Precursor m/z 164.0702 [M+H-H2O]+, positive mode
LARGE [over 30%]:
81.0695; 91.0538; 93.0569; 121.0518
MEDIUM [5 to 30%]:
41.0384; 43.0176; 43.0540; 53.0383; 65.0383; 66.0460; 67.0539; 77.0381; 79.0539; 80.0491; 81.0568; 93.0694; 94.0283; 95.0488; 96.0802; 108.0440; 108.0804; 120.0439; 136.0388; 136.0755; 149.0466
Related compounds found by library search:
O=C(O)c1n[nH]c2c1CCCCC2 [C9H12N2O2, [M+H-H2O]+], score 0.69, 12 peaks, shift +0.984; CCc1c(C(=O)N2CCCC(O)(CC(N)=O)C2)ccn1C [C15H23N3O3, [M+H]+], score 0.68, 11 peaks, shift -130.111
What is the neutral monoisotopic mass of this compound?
181.0739
Predicted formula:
C9H11NO3
So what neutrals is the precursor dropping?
CO (carbon monoxide) to 136.0755; C2H4 (ethylene) to 136.0388
Structure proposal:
CC(C)c1ccc(C(=O)O)c(=O)[nH]1
Instrument:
Orbitrap ID-X
Energy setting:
NCE 45%
